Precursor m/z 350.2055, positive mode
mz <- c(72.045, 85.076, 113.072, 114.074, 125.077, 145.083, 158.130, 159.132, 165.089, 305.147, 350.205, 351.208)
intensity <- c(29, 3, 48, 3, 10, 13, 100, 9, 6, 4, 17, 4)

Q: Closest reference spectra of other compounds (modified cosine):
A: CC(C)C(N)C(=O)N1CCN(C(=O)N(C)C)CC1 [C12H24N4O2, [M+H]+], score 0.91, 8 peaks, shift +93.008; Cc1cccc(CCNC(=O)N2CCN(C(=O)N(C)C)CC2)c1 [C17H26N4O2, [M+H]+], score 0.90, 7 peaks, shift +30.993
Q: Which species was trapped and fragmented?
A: [M+H]+
Q: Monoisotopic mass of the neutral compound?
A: 349.1977
Q: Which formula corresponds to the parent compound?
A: C16H26F3N3O2
Q: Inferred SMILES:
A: CN(C)C(=O)N1CCN(C(=O)CC2CCC(C(F)(F)F)CC2)CC1
Q: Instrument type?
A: Bruker timsTOF Pro 2
Q: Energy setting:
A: stepped 20/40/60 eV
Q: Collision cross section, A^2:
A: 178.5
